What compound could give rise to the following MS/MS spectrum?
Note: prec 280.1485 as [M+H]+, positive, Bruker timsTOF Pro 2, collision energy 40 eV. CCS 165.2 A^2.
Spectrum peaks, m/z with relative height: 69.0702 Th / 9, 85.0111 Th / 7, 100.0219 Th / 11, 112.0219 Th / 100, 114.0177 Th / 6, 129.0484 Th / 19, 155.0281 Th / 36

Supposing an [M+H]+ ion, M works out to 280.1485 - 1.0073 = 279.1412 Da.
Filtering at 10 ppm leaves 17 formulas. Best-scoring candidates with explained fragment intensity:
C11H22FN3O2S -1.6 ppm, 78%
C14H21N3OS +2.5 ppm, 97%
C7H18FN9S +8.0 ppm, 78%
Under C14H21N3OS, m/z 155.0281 reads as C6H7N2OS+; under C7H18FN9S it has no valid formula.
Result: C14H21N3OS explains the most MS/MS signal at +2.5 ppm, RDBE 6.
Explaining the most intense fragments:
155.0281 C6H7N2OS+, loss of C8H15N
129.0484 C5H9N2S+, loss of C9H13NO
112.0219 C5H6NS+, loss of C9H16N2O
100.0219 C4H6NS+, loss of C10H16N2O
69.0702 C5H9+, loss of C9H13N3OS
Annotation: CC(C1CC1)N(C(=O)NCCc1cscn1)C1CC1, C14H21N3OS
